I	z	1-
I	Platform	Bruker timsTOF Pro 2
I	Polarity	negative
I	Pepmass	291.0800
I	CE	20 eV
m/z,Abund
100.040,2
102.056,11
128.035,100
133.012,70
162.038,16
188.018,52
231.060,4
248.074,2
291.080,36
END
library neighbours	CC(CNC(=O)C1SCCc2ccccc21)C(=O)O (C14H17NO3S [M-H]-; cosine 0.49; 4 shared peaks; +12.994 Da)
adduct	[M-H]-
candidate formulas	C14H16N2O3S (-3.0 ppm), C12H10F2N6O (-3.9 ppm), C6H18ClFN6O2S (-4.0 ppm), C15H14F2N2S (+9.2 ppm); 46 CHNOPSFCl formulas within 10 ppm
formula	C14H16N2O3S
smiles	O=C(NCc1cc2ccccc2s1)NC1COCC1O
name	rac-1-[(1-benzothiophen-2-yl)methyl]-3-[(3R,4R)-4-hydroxyoxolan-3-yl]urea
